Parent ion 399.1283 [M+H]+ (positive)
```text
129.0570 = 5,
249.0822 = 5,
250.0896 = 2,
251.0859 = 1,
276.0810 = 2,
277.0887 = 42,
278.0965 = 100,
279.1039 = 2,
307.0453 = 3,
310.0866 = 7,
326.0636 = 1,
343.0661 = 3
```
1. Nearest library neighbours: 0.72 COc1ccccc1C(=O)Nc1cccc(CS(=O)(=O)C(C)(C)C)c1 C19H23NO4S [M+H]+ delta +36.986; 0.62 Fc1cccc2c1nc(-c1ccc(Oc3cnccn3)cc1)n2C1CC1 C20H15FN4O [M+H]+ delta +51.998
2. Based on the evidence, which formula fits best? C20H19FN4O2S
3. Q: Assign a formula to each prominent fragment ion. 343.0661 C16H12FN4O2S+; 277.0887 C16H10FN4+
4. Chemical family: Aminoquinolines and derivatives
5. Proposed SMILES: CC(C)(C)S(=O)(=O)c1ccc2nccc(Nc3n[nH]c4ccc(F)cc34)c2c1
6. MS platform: Orbitrap ID-X
7. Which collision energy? 60% (normalized)
